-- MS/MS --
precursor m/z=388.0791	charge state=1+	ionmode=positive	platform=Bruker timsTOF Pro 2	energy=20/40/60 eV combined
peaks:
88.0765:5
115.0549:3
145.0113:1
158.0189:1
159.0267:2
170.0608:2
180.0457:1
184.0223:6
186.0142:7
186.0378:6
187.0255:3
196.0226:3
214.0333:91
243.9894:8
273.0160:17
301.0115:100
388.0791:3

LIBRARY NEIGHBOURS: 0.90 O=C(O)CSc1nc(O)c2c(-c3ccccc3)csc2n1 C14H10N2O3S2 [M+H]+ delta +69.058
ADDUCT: [M+H]+
CANDIDATE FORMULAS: C18H17N3O3S2 (+1.8 ppm), C14H21F3NO2PS2 (+3.8 ppm), C26H10FNO2 (+5.9 ppm), C15H19ClN3O5P (-8.4 ppm); 170 CHNOPSFCl formulas within 10 ppm
FORMULA: C18H17N3O3S2
NEUTRAL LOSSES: C4H9NO (morpholine) to 301.0115
NAME: 2-({4-hydroxy-5-phenylthieno[2,3-d]pyrimidin-2-yl}sulfanyl)-1-(morpholin-4-yl)ethan-1-one
SMILES: O=C(CSc1nc(O)c2c(-c3ccccc3)csc2n1)N1CCOCC1
